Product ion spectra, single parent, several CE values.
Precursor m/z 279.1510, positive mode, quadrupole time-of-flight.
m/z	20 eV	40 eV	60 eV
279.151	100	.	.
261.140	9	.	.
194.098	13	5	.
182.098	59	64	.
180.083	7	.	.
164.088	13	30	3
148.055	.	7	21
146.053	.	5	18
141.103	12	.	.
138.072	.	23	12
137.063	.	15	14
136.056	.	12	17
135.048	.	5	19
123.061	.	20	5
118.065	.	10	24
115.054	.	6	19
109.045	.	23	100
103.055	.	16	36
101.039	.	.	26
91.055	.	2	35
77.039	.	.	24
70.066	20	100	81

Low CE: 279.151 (C15H20FN2O2+) most intense. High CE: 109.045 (C7H6F+) most intense.
Question: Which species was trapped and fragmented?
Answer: [M+H]+
Question: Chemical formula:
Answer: C15H19FN2O2
Question: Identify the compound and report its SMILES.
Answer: O=C(CNC1CC1)N1CCOC(c2ccccc2F)C1
